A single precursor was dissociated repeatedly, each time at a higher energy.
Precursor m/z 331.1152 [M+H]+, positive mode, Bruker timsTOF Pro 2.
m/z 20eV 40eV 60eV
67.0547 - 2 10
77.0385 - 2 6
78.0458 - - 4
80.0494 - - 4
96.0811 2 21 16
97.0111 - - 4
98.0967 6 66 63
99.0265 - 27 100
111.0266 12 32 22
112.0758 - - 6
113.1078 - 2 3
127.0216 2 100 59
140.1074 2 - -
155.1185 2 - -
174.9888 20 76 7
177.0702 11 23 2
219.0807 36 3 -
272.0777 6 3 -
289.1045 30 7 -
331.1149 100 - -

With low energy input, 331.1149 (C14H23N2O3S2+) is the prominent product ion; with high energy input, 99.0265 (C5H7S+) is.
Determine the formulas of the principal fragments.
289.1045 C12H21N2O2S2+, 219.0807 C8H15N2O3S+, 174.9888 C6H7O2S2+, 111.0266 C6H7S+, 99.0265 C5H7S+, 98.0967 C6H12N+, 96.0811 C6H10N+
What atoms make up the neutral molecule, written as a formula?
C14H22N2O3S2
Translate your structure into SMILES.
CC(=O)N1CCC(CNS(=O)(=O)c2cc(C)c(C)s2)CC1
